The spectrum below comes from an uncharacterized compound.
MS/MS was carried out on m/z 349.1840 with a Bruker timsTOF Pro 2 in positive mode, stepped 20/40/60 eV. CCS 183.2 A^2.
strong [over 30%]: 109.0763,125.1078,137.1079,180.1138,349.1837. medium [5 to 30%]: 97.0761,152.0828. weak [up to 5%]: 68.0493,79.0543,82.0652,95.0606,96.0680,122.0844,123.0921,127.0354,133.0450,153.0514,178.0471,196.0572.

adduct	[M+H]+
fragments	196.0572 C10H8F2NO+, 180.1138 C9H14N3O+, 153.0514 C9H7F2+, 152.0828 C7H10N3O+, 125.1078 C7H13N2+, 123.0921 C7H11N2+, 109.0763 C6H9N2+, 97.0761 C5H9N2+
formula	C18H22F2N4O
rdbe	9
groups	urea, benzene ring, pyrazole, aryl fluoride
smiles	CCn1nc(C)c(CNC(=O)N2CCc3c(F)cc(F)cc3C2)c1C
